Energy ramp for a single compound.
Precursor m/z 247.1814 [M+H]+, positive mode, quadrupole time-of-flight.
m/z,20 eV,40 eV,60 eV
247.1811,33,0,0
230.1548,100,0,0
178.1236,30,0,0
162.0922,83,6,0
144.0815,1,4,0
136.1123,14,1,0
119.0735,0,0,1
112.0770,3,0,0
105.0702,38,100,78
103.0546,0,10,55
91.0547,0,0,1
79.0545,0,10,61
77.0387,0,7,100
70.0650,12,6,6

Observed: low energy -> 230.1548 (C15H20NO+) base peak; high energy -> 77.0387 (C6H5+) base peak.
{"fragments": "230.1548 C15H20NO+; 178.1236 C11H16NO+; 162.0922 C10H12NO+; 136.1123 C9H14N+; 105.0702 C8H9+; 103.0546 C8H7+; 79.0545 C6H7+; 77.0387 C6H5+", "formula": "C15H22N2O", "smiles": "CN(CCc1ccccc1)C(=O)CC1(N)CCC1"}
